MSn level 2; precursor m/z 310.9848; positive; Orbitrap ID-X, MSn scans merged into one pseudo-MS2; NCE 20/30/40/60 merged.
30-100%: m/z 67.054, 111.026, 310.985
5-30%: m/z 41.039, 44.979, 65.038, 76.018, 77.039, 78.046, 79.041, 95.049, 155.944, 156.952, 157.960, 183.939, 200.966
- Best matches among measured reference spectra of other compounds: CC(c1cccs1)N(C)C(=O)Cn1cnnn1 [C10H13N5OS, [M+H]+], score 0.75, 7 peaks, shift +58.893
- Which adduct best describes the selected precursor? [M+H]+
- Based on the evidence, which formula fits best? C12H11BrN2OS
- Resolved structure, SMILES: O=C(NCCc1cccs1)c1cncc(Br)c1
- Name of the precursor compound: 5-bromo-N-[2-(2-thienyl)ethyl]nicotinamide
